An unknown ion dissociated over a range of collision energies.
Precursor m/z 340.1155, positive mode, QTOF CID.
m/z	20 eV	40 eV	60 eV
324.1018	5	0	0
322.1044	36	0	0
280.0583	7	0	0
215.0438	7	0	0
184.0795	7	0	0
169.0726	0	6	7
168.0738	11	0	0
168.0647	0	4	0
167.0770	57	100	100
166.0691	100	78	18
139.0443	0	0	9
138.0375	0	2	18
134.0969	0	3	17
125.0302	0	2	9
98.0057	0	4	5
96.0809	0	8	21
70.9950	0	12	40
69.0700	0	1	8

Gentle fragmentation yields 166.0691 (C9H12NS+) as the main ion, while stronger fragmentation makes 167.0770 (C9H13NS+) the main ion.
{"adduct": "[M+H]+", "formula": "C15H21N3O2S2", "smiles": "CC(C)c1noc(CS(=O)Cc2csc(C3CCCC3)n2)n1"}
